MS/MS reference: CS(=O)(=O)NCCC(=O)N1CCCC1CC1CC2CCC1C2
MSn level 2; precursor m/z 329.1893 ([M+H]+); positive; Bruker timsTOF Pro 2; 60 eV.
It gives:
tall [over 30%]: 77.039 [C6H5+]	79.055 [C6H7+]	81.070 [C6H9+]	91.055 [C7H7+]	93.070 [C7H9+]	95.086 [C7H11+]	107.086 [C8H11+]	108.012 [C2H6NO2S+]	121.102 [C9H13+]
medium [5 to 30%]: 67.055 [C5H7+]	78.985 [CH3O2S+]	105.070 [C8H9+]	109.101 [C8H13+]	135.117 [C10H15+]	180.175 [C12H22N+]
short [up to 5%]: 70.066 [C4H8N+]	83.086 [C6H11+]	96.081 [C6H10N+]	119.086 [C9H11+]	163.148 [C12H19+]
